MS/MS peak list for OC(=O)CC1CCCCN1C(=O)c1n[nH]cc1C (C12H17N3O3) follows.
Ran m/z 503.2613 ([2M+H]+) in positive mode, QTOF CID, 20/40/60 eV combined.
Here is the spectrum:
{"peak_list": [[109.041, 44, "C5H5N2O+"], [144.102, 41, "C7H14NO2+"], [192.112, 91, "C10H14N3O+"], [252.134, 100, "C12H18N3O3+"]]}
